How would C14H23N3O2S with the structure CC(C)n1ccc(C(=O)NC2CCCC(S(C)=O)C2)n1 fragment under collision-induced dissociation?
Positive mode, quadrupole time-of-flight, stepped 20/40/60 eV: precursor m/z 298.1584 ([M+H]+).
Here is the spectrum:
m/z: 79.054 81.070 95.024 136.087 137.071 154.098 234.161 280.147 298.158
I(rel): 3 11 88 2 100 37 72 3 29
